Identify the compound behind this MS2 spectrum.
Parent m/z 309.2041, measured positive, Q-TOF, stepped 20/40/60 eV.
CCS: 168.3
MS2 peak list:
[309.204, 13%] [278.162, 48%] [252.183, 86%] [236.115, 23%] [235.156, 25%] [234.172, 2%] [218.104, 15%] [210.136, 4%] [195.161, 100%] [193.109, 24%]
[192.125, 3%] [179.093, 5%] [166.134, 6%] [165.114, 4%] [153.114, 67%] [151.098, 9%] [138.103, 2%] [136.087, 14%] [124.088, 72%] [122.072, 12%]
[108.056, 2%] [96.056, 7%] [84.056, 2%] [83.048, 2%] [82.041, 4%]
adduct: [M+H]+
neutral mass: 308.1961
precursor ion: C14H25N6O2+
fragments: 278.162 C13H20N5O2+, 252.183 C12H22N5O+, 195.161 C10H19N4+, 153.114 C7H13N4+, 124.088 C6H10N3+
neutral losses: CH5N (methylamine) to 278.162
formula: C14H24N6O2
rdbe: 6
groups: amide; urea; piperidine
smiles: CNC(=O)NCC(=O)N1CCCC(c2nncn2C(C)C)C1
